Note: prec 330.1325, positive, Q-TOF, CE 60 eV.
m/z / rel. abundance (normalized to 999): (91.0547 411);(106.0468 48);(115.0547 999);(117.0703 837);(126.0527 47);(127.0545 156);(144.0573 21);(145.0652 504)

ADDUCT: [M+H]+
FORMULA: C16H18F3NO3
SMILES: COCCN(CC(F)(F)F)C(=O)C(C)c1cc2ccccc2o1
NAME: 2-(1-benzofuran-2-yl)-N-(2-methoxyethyl)-N-(2,2,2-trifluoroethyl)propanamide
